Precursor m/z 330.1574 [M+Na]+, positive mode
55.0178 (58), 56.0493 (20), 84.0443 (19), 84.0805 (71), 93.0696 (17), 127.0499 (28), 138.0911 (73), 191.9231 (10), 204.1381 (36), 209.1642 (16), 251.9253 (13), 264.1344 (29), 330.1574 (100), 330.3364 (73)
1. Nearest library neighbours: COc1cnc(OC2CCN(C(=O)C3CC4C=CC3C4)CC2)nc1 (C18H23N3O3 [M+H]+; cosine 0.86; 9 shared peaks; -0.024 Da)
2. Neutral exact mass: 307.1685
3. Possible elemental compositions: C9H19F2N9O (+0.4 ppm), C19H21N3O (-0.9 ppm), C11H23ClFN7 (-1.9 ppm), C12H18FN9 (+4.1 ppm), C16H22FN3O2 (-4.6 ppm); 8 CHNOPSFCl formulas within 5 ppm
4. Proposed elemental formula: C19H21N3O
5. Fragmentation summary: 93.0696 C7H9+
6. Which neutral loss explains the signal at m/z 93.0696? C12H12N3NaO
7. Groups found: amide, benzene ring, pyrazole
8. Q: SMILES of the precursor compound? CCn1nc(CNC(=O)c2cc(C)cc(C)c2)c2ccccc21
9. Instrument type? Orbitrap ID-X, MSn scans merged into one pseudo-MS2
10. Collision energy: merged NCE 20/30/40/60
